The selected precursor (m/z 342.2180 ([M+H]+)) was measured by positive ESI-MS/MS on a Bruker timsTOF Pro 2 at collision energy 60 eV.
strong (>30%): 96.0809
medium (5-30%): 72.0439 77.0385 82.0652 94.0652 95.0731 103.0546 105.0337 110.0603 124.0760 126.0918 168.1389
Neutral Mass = 341.2103
Fragments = 168.1389 C10H18NO+; 124.0760 C7H10NO+; 110.0603 C6H8NO+; 105.0337 C7H5O+; 96.0809 C6H10N+; 95.0731 C6H9N+; 94.0652 C6H8N+; 77.0385 C6H5+
Formula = C20H27N3O2
Rdbe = 9
Groups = amide, tertiary amine, benzene ring, piperidine
Smiles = CCN(CC)C(=O)C1CCN(Cc2cc(-c3ccccc3)on2)CC1
